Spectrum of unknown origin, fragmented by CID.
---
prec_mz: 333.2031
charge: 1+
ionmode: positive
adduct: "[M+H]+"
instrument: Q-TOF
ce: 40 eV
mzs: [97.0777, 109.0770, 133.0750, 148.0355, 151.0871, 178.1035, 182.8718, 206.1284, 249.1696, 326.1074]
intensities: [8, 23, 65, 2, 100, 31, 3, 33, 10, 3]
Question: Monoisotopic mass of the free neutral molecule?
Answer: 332.1961
Question: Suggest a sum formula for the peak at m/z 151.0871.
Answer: C8H11N2O+
Question: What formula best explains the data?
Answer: C16H24N6O2
Question: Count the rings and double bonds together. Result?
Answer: 8
Question: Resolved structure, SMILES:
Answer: Cc1noc(C2CN(C(=O)c3cn(C)nc3C(C)C)CCN2C)n1
